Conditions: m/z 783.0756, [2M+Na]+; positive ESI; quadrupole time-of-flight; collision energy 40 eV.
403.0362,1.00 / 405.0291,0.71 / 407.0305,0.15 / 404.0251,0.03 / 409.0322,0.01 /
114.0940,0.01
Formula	C16H14Cl2N4O3
Groups	amide; benzene ring; pyrrolidine; aryl chloride
Smiles	NC(=O)c1nccnc1C(=O)N1CCC(Oc2ccc(Cl)c(Cl)c2)C1
